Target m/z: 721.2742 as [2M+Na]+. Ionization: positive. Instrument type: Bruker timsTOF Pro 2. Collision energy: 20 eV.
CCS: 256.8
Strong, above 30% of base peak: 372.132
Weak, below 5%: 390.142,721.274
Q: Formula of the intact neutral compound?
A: C20H19N3O3
Q: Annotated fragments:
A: 372.132 C20H19N3NaO3+
